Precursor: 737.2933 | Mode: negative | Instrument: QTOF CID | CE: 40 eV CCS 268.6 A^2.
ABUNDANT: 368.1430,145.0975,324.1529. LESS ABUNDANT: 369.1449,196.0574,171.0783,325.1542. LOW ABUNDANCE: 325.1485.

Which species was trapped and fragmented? [2M-H]-. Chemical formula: C17H21F2N3O4. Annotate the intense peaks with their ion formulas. 368.1430 C17H20F2N3O4-, 324.1529 C16H20F2N3O2-, 145.0975 C6H13N2O2-. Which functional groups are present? carboxylic acid; amide; lactam; tertiary amine; benzene ring; aryl fluoride. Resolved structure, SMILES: CN(C)CCN(CC(=O)O)C(=O)C1CCN(c2ccc(F)c(F)c2)C1=O.
